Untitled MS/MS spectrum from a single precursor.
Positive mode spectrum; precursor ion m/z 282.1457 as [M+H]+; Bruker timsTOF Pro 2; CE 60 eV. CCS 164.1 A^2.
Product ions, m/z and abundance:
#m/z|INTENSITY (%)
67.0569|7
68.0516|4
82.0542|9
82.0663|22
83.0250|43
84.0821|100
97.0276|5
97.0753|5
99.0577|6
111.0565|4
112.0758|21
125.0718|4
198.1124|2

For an [M+H]+ ion, the uncharged species has mass 282.1457 - 1.0073 = 281.1384 Da.
Mass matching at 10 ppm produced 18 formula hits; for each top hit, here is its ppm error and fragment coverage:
C13H19N3O4 +3.1 ppm, 97%
C11H21F2N3OS +3.9 ppm, 97%
C11H16FN7O -5.7 ppm, 97%
C8H17F2N7O2 -9.8 ppm, 95%
Candidate C13H19N3O4 preferred (+3.1 ppm, RDBE 6); candidates such as C11H16FN7O achieve the same coverage only with more heteroatom kinds.
Peak-by-peak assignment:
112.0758 C6H10NO+, loss of C7H10N2O3
84.0821 C5H10N+, loss of C8H10N2O4
83.0250 C3H3N2O+, loss of C10H17NO3
82.0663 C5H8N+, loss of C8H12N2O4
82.0542 C4H6N2+, loss of C9H14NO4
Fragment-to-structure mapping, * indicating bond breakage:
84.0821 *N1CCC(*)(C)C1
83.0250 *c1nc(C)no1
82.0663 *N1CCC(*)(C)C1
All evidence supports C13H19N3O4 with the connectivity Cc1noc(CCCC(=O)N2CCC(C)(C(=O)O)C2)n1.
